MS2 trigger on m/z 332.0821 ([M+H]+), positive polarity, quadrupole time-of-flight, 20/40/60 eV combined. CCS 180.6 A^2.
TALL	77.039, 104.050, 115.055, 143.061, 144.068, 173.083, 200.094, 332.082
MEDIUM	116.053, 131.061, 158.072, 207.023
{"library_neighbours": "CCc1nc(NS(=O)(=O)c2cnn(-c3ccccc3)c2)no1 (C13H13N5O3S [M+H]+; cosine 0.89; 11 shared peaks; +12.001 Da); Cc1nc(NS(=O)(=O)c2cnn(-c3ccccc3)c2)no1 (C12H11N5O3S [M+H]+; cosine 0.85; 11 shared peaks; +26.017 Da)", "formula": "C14H13N5O3S", "fragments": "207.023 C9H7N2O2S+, 144.068 C9H8N2+, 143.061 C9H7N2+, 77.039 C6H5+", "smiles": "c1ccc(-n2cc(S(=O)(=O)Nc3noc(C4CC4)n3)cn2)cc1", "name": "N-(5-cyclopropyl-1,2,4-oxadiazol-3-yl)-1-phenyl-1H-pyrazole-4-sulfonamide"}
